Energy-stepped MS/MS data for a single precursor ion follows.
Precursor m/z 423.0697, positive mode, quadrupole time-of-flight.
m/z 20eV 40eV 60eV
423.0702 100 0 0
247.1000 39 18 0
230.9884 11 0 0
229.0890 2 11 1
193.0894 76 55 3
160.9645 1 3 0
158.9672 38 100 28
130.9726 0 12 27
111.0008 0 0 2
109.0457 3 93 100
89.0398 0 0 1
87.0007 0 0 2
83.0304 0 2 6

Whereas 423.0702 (C18H17ClFN4O3S+) is the most intense fragment under gentle conditions, 109.0457 (C7H6F+) prevails under harsh ones.
adduct: [M+H]+
fragments: 230.9884 C9H8ClO3S+, 109.0457 C7H6F+
formula: C18H16ClFN4O3S
smiles: O=C(CCS(=O)(=O)c1ccccc1Cl)Nc1ncn(Cc2cccc(F)c2)n1
